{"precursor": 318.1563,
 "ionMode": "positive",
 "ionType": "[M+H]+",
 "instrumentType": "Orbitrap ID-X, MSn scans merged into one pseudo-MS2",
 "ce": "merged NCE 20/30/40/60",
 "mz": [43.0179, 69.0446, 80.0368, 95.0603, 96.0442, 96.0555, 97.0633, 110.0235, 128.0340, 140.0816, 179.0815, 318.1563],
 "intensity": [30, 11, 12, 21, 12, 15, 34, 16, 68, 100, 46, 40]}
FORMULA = C15H19N5O3
GROUPS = amide, pyrrolidine
SMILES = Cc1cc(C(=O)N2CCC(Oc3cncc(N(C)C)n3)C2)no1
